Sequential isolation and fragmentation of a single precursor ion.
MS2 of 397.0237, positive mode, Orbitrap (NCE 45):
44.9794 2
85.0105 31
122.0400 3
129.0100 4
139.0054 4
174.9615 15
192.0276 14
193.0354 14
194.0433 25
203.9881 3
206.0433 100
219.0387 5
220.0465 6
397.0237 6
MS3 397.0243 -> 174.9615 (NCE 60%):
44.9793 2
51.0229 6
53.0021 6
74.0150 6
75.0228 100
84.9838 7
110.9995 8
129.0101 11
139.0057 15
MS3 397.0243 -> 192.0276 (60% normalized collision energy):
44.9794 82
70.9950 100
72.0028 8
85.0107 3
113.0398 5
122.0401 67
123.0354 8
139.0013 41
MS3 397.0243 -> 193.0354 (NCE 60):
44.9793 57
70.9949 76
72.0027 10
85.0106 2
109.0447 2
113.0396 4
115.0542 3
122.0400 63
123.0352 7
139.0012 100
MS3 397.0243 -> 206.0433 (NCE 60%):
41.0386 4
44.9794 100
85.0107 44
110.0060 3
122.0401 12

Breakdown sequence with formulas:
C17H15ClFN2O2S2+ -(C11H11FN2S)-> C6H4ClO2S+
C17H15ClFN2O2S2+ -(C7H8ClNO2S)-> C10H7FNS+
C17H15ClFN2O2S2+ -(C6H6ClNO2S)-> C11H9FNS+
Question: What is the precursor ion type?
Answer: [M+H]+
Question: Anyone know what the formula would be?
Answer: C17H14ClFN2O2S2
Question: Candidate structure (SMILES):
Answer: O=S(=O)(NCCc1csc(-c2ccc(F)cc2)n1)c1cccc(Cl)c1
